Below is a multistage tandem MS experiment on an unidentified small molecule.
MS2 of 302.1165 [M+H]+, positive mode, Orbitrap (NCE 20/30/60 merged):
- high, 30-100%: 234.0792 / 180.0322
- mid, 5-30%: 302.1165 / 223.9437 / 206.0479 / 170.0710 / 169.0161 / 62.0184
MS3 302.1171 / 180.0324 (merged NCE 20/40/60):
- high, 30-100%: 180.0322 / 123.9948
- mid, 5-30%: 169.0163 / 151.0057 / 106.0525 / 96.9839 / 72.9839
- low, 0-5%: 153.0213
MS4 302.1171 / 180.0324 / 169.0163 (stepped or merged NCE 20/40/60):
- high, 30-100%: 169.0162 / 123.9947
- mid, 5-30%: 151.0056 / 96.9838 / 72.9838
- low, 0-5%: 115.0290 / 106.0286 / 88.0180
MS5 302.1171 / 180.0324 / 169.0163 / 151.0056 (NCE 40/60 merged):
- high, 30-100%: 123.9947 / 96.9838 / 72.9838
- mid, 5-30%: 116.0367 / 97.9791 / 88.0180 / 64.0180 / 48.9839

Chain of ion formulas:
C15H17ClN5+, minus C7H10N2 gives C8H7ClN3+
formula: C15H16ClN5
smiles: Cc1nc(N2CCC(n3ccnc3)CC2)c(Cl)cc1C#N
